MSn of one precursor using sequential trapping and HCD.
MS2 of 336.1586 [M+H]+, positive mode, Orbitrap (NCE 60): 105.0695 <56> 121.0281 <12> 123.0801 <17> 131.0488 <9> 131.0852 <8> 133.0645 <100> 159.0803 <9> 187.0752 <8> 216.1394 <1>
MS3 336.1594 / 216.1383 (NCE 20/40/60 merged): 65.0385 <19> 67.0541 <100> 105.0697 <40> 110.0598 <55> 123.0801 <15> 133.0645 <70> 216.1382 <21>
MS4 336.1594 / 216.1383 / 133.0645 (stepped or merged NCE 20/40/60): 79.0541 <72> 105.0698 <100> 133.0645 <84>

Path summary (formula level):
C21H22NO3+, minus C7H4O2 gives C14H18NO+, minus C5H9N gives C9H9O+
FORMULA: C21H21NO3
SMILES: c1cccc2c1OC1(CCN(C(=O)c3cc(C)ccc3C)C1)CC2=O
